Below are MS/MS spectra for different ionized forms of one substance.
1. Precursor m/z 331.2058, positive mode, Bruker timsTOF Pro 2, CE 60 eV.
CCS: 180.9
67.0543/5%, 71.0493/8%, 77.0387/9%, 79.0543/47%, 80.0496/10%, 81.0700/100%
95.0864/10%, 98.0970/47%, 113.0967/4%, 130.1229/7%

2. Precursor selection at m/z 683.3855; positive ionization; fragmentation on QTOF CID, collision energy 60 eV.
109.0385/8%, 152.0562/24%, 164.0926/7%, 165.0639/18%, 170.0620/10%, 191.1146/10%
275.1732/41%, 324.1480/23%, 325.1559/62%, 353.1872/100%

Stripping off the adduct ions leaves 330.1985 from 331.2058 as [M+H]+, 330.1981 from 683.3855 as [2M+Na]+.
- What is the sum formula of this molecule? C16H30N2O3S
- Fragment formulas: from the [M+H]+ precursor, 98.0970 C6H12N+, 95.0864 C7H11+, 81.0700 C6H9+, 80.0496 C5H6N+, 79.0543 C6H7+
- Assigned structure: CCS(=O)C1CCCCC1NC(=O)NCCC1CCCCO1
- Compound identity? 3-[2-(ethanesulfinyl)cyclohexyl]-1-[2-(oxan-2-yl)ethyl]urea
